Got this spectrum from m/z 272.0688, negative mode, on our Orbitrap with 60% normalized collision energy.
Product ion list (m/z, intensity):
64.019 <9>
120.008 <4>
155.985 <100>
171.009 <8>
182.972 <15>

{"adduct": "[M-H]-", "neutral_mass": "273.0768", "candidate_formulas": "C7H17Cl2N5O2 (+0.5 ppm), C8H14F3N3O2S (+0.7 ppm), C13H17ClFNS (+2.4 ppm), C12H16ClNO4 (-2.6 ppm), C7H13F2N3O6 (-4.3 ppm); 16 CHNOPSFCl formulas within 5 ppm", "formula": "C12H16ClNO4", "fragments": "64.019 C4H2N-", "smiles": "COc1cc(NC(=O)CCCO)c(OC)cc1Cl"}
